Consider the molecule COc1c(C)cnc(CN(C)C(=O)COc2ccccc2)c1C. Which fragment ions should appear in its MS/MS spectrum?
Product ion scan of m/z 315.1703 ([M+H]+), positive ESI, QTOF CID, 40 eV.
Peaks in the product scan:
mz         height     ion
--------------------------------
77.0389    17         C6H5+
93.0704    30         C7H9+
120.0815   100        C8H10N+
136.0765   19         C8H10NO+
150.0921   72         C9H12NO+
179.1186   40         C10H15N2O+
181.1339   10         C10H17N2O+
221.1289   12         C12H17N2O2+
CCS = 170.9
